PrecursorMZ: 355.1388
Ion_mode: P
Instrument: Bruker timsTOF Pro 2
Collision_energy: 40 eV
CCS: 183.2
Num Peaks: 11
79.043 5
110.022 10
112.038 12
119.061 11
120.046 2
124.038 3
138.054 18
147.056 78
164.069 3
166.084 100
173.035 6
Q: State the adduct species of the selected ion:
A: [M+H]+
Q: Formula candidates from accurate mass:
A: C18H26O3S2 (-2.3 ppm), C16H17F3N4O2 (+3.3 ppm), C13H24ClFN4O2S (+6.4 ppm), C15H21F3O6 (+7.1 ppm), C19H14N8 (-7.4 ppm); 80 CHNOPSFCl formulas within 10 ppm
Q: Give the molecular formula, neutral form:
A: C16H17F3N4O2
Q: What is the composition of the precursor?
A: C16H18F3N4O2+
Q: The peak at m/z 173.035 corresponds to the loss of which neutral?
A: C7H13F3N2
Q: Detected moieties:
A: amide, tertiary amine, pyridine, piperidine, trifluoromethyl
Q: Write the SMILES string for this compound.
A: O=C(NC1CCN(CC(F)(F)F)CC1)c1cc(-c2ccncc2)on1
